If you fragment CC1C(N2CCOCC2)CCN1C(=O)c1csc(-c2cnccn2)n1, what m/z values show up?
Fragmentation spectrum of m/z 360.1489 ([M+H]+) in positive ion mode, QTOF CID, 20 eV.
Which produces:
big peaks, over 30%	273.0810 [C13H13N4OS+] 360.1494 [C17H22N5O2S+]
mid-size peaks, 5 to 30%	154.1234 [C9H16NO+] 190.0078 [C8H4N3OS+] 332.1186 [C15H18N5O2S+]
small peaks, up to 5%	219.0340 [C9H7N4OS+] 255.0708 [C13H11N4S+]
